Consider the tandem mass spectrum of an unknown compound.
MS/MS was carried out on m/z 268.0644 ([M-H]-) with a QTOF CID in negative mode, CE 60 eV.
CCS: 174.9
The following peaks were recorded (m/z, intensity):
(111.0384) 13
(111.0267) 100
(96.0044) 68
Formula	C12H15NO4S
Smiles	CCc1ccc(C(=O)N2CCOC(C(=O)O)C2)s1
